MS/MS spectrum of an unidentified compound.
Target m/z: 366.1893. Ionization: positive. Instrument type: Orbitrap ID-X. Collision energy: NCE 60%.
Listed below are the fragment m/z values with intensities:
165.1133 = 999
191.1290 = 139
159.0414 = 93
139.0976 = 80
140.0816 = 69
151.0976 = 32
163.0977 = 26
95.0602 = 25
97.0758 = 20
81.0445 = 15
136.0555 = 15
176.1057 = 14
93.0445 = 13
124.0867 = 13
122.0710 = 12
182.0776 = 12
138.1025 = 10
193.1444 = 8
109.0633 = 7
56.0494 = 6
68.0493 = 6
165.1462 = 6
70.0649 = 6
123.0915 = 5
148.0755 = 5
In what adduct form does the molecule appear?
[M+H]+
Molecule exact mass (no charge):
365.1827
Looking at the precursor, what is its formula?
C18H23F3N5+
Assign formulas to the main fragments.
191.1290 C10H15N4+; 165.1133 C8H13N4+; 159.0414 C8H6F3+; 151.0976 C7H11N4+; 139.0976 C6H11N4+
Determine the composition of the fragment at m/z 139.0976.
C6H11N4+
Which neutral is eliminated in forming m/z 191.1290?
C8H8F3N
What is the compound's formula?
C18H22F3N5
How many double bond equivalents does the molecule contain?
9
Groups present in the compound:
tertiary amine, aniline nitrogen, benzene ring, piperazine, pyrimidine, trifluoromethyl
Resolved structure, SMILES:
CN(C)c1ccnc(N2CCN(Cc3ccccc3C(F)(F)F)CC2)n1
